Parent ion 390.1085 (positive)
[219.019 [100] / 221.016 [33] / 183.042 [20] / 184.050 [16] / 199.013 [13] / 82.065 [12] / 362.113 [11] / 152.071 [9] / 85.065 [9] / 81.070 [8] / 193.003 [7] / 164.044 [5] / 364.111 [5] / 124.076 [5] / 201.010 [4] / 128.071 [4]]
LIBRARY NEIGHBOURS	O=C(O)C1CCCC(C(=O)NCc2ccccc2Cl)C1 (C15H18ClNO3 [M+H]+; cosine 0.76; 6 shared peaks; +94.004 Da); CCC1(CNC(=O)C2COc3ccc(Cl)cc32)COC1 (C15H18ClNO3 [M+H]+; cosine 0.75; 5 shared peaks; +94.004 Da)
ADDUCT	[M+H]+
CANDIDATE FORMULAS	C12H22F6NO2PS (-0.2 ppm), C20H21FNO2PS (-0.6 ppm), C18H19ClF3NO3 (+1.7 ppm), C14H18ClF2N7S (+2.9 ppm); 152 CHNOPSFCl formulas within 10 ppm
FORMULA	C18H19ClF3NO3
GROUPS	carboxylic acid, amide, benzene ring, piperidine, trifluoromethyl, aryl chloride
SMILES	O=C(O)CC1CCN(C(=O)C2(c3cc(C(F)(F)F)ccc3Cl)CC2)CC1
INSTRUMENT	Bruker timsTOF Pro 2
COLLISION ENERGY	40 eV
CCS	181.4
